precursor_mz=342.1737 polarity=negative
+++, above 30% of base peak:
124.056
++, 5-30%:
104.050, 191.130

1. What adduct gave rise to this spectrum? [M-H]-
2. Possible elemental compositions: C18H22FN5O (+0.4 ppm), C20H26ClN3 (-1.6 ppm), C15H23F2N5O2 (-2.9 ppm), C15H28F3NO2S (+4.9 ppm); 19 CHNOPSFCl formulas within 5 ppm
3. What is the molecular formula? C18H22FN5O
4. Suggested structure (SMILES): Cc1ccc(NC(=O)Nc2c(C)nc(N3CCCC3)nc2C)cc1F
5. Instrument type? Orbitrap ID-X
6. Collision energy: 60% (normalized)
